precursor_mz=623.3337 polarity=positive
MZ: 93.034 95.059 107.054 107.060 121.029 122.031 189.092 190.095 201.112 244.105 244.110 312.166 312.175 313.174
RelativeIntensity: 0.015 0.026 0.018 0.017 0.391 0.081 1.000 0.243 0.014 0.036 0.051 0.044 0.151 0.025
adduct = [2M+H]+
formula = C18H21N3O2
precursor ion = C36H43N6O4+
fragments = 189.092 C12H13O2+; 121.029 C7H5O2+
name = 5-[3-(cyclopentyloxy)benzoyl]-1H,4H,5H,6H,7H-pyrazolo[4,3-c]pyridine
smiles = c1ccc(OC2CCCC2)cc1C(=O)N1CCc2[nH]ncc2C1
instrument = Bruker timsTOF Pro 2
collision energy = 60 eV
ccs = 249.3
